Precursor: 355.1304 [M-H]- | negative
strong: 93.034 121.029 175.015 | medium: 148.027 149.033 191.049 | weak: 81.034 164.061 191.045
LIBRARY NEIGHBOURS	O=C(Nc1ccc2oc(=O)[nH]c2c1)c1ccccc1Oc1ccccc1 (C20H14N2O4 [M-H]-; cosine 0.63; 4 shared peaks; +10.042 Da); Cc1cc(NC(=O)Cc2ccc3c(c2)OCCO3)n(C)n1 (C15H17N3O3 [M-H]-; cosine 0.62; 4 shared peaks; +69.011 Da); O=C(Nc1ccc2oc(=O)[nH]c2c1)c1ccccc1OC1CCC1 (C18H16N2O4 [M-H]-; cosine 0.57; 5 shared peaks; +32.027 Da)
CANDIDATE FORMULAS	C19H20N2O5 (+1.3 ppm), C12H17F5N6O (-2.0 ppm), C17H19F3N2O3 (+8.1 ppm); 83 CHNOPSFCl formulas within 10 ppm
FORMULA	C19H20N2O5
FRAGMENTS	121.029 C7H5O2-, 93.034 C6H5O-
SMILES	COc1ccc(NC(C)=O)cc1NC(=O)Cc1ccc2c(c1)OCCO2
INSTRUMENT	Bruker timsTOF Pro 2
COLLISION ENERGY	60 eV
CCS	192.1
